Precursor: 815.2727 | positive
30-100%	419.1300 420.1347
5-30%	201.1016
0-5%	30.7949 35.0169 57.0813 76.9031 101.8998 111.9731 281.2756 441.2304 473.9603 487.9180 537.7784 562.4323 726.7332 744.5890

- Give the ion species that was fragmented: [2M+Na]+
- Which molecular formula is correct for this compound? C18H19F3N4O3
- Detected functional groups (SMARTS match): amide; methoxy; urea; benzene ring; pyridine; trifluoromethyl
- Tentative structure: COc1cc(C(F)(F)F)ncc1NC(=O)NCCC(=O)NCc1ccccc1
- So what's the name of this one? N-benzyl-3-({[4-methoxy-6-(trifluoromethyl)pyridin-3-yl]carbamoyl}amino)propanamide
- Instrument: Bruker timsTOF Pro 2
- CE: 60 eV
- Collision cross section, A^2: 258.2
